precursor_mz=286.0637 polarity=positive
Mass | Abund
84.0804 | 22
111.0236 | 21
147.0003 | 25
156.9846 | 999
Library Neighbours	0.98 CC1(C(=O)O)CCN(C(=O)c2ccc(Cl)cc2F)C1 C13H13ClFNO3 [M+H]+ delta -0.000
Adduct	[M+H]+
Candidate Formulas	C12H13FNO4P (-0.7 ppm), C13H13ClFNO3 (-1.3 ppm), C14H8F5N (-4.4 ppm); 19 CHNOPSFCl formulas within 5 ppm
Formula	C13H13ClFNO3
Fragments	156.9846 C7H3ClFO+
Smiles	O=C(NC1(C(=O)O)CCCC1)c1cc(Cl)ccc1F
Name	1-(5-chloro-2-fluorobenzamido)cyclopentane-1-carboxylic acid
Instrument	Orbitrap ID-X
Collision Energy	NCE 60
